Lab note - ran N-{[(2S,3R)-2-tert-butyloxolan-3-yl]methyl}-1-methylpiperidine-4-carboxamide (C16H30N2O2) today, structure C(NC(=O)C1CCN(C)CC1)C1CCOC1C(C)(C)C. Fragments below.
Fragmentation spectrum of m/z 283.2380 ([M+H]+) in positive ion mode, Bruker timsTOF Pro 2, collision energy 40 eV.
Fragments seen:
126.0922:100 98.0975:23 108.0819:16 283.2387:7 93.0582:5 98.0612:4
CCS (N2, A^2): 173.4
